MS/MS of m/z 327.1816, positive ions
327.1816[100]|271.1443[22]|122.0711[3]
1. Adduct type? [M+H]+
2. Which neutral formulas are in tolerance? C18H22N4O2 (+0.1 ppm), C10H24ClFN8O (-0.7 ppm), C15H31FO2S2 (-1.9 ppm), C13H23ClN8 (+2.8 ppm); 18 CHNOPSFCl formulas within 5 ppm
3. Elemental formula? C18H22N4O2
4. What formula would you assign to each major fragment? 122.0711 C6H8N3+
5. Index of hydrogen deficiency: 10
6. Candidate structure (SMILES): CNc1nc(C)cc(C(=O)N2CCCCc3c(OC)cccc32)n1
7. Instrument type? Orbitrap ID-X
8. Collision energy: 20% (normalized)
